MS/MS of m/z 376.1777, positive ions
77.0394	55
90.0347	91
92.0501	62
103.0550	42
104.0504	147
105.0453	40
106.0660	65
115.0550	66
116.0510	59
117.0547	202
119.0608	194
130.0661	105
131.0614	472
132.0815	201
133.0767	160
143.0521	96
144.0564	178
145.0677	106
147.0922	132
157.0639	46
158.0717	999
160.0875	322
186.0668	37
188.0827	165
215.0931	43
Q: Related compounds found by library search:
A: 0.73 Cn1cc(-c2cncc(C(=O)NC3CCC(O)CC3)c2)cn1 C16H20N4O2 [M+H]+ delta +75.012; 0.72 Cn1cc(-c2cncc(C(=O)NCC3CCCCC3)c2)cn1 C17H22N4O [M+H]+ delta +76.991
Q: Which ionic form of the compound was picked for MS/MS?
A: [M+H]+
Q: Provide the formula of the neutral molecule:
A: C21H21N5O2
Q: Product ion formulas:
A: 188.0827 C10H10N3O+, 160.0875 C9H10N3+, 158.0717 C9H8N3+, 144.0564 C8H6N3+, 133.0767 C8H9N2+, 132.0815 C9H10N+, 131.0614 C8H7N2+, 119.0608 C7H7N2+
Q: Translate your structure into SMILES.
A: CC(=O)Nc1cccc2c1CCN(C(=O)c1cncc(-c3cnn(C)c3)c1)C2
Q: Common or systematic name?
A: N-{2-[5-(1-methyl-1H-pyrazol-4-yl)pyridine-3-carbonyl]-1,2,3,4-tetrahydroisoquinolin-5-yl}acetamide
Q: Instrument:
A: Bruker timsTOF Pro 2
Q: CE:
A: 60 eV
Q: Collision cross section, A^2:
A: 193.8
